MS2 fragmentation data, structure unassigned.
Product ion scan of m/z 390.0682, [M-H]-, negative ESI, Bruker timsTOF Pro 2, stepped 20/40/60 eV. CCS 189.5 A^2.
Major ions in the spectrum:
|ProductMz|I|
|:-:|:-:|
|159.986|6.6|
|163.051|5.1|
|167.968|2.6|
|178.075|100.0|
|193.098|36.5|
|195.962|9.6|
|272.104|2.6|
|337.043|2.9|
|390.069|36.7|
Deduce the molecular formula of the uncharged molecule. C18H18ClN3O3S. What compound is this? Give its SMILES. COc1ccc(C(=O)N(C)C)cc1NCc1cnoc1-c1ccc(Cl)s1.
